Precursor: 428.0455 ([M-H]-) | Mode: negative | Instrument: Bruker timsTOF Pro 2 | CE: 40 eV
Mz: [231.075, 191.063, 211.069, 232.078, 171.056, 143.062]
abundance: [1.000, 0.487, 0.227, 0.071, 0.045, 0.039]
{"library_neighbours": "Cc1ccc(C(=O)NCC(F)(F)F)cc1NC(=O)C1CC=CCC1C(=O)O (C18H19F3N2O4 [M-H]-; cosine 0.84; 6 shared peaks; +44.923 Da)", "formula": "C18H15ClF3N3O2S", "groups": "amide, aniline nitrogen, benzene ring, thiophene, trifluoromethyl, aryl chloride", "smiles": "Cc1ccc(C(=O)NCC(F)(F)F)cc1NCc1cnoc1-c1ccc(Cl)s1", "name": "3-({[5-(5-chlorothiophen-2-yl)-1,2-oxazol-4-yl]methyl}amino)-4-methyl-N-(2,2,2-trifluoroethyl)benzamide"}
